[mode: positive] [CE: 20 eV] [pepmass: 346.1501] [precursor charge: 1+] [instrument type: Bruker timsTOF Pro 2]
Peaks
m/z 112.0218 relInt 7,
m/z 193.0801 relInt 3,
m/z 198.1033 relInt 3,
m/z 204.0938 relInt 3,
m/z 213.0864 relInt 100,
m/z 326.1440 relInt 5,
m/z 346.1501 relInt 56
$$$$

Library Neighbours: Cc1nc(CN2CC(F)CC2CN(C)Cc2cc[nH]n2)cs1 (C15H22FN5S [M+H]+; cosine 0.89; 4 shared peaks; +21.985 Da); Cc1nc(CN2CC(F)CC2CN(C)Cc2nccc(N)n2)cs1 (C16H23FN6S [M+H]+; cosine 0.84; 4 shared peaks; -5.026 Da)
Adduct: [M+H]+
Formula: C17H20FN5S
Neutral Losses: FH (hydrogen fluoride) to 326.1440
Smiles: Cc1nc(CN2CC(F)CC2CN(C)c2ncccc2C#N)cs1
